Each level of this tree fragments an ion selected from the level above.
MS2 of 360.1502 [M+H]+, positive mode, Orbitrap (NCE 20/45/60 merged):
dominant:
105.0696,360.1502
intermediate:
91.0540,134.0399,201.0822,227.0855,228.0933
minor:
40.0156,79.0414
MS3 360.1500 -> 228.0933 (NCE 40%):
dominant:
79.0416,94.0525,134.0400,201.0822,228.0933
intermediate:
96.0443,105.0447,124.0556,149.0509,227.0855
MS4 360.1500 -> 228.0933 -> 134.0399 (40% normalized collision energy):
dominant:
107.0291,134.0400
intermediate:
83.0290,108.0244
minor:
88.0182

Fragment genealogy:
C22H19FN3O+ -(C9H8O)-> C13H11FN3+
Which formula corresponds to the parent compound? C22H18FN3O
Proposed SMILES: O=C(CCc1ccccc1)Nc1c(-c2ccc(F)cc2)nc2ccccn12
